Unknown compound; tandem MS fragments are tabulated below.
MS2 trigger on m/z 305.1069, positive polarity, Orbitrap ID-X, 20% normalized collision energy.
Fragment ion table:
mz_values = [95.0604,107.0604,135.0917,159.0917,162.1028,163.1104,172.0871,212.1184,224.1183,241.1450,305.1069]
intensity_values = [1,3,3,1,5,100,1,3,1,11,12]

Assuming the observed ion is [M+H]+, M is 305.1069 - 1.0073 = 304.0996 Da.
Against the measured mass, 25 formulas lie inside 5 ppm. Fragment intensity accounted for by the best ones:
C14H16N4O2S +0.7 ppm, 100%
C9H11F3N8O -3.8 ppm, 89%
C11H14F2N4O4 +4.3 ppm, 88%
Final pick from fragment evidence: C14H16N4O2S, at +0.7 ppm, RDBE 9.
Candidate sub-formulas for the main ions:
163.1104 C9H13N3+, loss of C5H4NO2S
162.1028 C9H12N3+, loss of C5H5NO2S
135.0917 C8H11N2+, loss of C6H6N2O2S
Candidate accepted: Cn1cc(C2=CCCN(S(=O)(=O)c3ccccn3)C2)cn1, C14H16N4O2S.
